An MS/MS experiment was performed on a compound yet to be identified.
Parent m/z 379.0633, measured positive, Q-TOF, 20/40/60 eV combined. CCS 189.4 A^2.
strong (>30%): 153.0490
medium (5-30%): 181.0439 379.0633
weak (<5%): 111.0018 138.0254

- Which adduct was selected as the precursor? [M+H]+
- Formula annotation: C16H15ClN4O3S
- Can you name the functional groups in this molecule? amide; lactam; benzene ring; pyrrolidine; thiazole; aryl chloride
- Propose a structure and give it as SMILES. O=C1COc2c(cc(Cl)cc2NC(=O)C2CCCN2c2nccs2)N1
